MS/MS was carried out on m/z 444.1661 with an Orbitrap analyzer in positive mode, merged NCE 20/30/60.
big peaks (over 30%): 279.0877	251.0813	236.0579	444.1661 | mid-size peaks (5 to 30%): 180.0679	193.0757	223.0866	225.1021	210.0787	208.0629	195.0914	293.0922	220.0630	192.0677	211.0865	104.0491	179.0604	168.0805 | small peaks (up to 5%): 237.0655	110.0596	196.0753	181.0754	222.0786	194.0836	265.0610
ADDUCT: [M+H]+
NEUTRAL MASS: 443.1594
PRECURSOR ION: C24H22N5O4+
FRAGMENTS: 279.0877 C15H11N4O2+, 110.0596 C6H8NO+, 104.0491 C7H6N+
FORMULA: C24H21N5O4
RDBE: 17
GROUPS: ester; amide; methoxy; benzene ring; pyridine
SMILES: CCOC(=O)c1cccc(NC(=O)c2nnn(-c3ccccc3OC)c2-c2ccccn2)c1
